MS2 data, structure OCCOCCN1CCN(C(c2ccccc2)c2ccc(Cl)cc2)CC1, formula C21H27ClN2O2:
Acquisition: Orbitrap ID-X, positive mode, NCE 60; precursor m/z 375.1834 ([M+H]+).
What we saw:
# high, >30%
165.0699 / 166.0777 / 201.0467
# mid, 5-30%
183.0806
